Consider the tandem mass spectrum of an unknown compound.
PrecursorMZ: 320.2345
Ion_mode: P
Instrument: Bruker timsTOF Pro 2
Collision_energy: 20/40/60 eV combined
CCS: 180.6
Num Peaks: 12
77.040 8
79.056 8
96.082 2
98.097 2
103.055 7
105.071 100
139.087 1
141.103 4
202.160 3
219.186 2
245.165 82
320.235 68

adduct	[M+H]+
neutral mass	319.2260
precursor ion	C18H30N3O2+
fragments	245.165 C15H21N2O+, 141.103 C7H13N2O+, 105.071 C8H9+, 103.055 C8H7+, 79.056 C6H7+, 77.040 C6H5+
diagnostic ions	77.040 = phenyl
formula	C18H29N3O2
rdbe	6
groups	alcohol, tertiary amine, urea, benzene ring, piperidine
smiles	Cc1ccc(CN2CCC(CNC(=O)NCC(C)O)CC2)cc1
